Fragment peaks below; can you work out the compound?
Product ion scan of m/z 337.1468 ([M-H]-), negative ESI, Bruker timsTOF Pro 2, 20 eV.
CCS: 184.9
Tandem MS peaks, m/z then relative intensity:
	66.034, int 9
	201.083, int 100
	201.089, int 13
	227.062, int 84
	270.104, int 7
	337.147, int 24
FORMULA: C19H19FN4O
SMILES: O=C(NCCn1cccc1)NC(c1ccc(F)cc1)c1ccccn1
